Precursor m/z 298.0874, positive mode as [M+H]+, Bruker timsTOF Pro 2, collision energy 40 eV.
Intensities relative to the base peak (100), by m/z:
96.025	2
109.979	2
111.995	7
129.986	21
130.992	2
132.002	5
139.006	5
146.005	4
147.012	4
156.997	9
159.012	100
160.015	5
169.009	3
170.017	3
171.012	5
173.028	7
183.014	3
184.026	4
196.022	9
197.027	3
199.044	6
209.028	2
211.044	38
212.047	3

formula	C12H13ClFN5O
name	1-(5-chloro-3-fluoropyridin-2-yl)-3-[(1H-1,2,3-triazol-1-yl)methyl]pyrrolidin-3-ol
smiles	OC1(Cn2ccnn2)CCN(c2ncc(Cl)cc2F)C1
